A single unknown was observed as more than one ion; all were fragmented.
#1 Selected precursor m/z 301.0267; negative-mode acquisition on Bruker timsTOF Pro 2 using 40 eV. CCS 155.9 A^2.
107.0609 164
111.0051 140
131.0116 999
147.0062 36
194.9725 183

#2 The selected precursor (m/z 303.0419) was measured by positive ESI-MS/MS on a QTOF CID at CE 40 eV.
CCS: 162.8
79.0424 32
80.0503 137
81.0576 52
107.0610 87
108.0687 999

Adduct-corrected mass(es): 302.0340 from 301.0267 as [M-H]-; 302.0346 from 303.0419 as [M+H]+.
formula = C12H9F3N2O2S
fragments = from the [M-H]- precursor, 131.0116 C6H2F3-, 111.0051 C6HF2-, 107.0609 C6H7N2-
smiles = Cc1ccncc1NS(=O)(=O)c1cc(F)c(F)c(F)c1
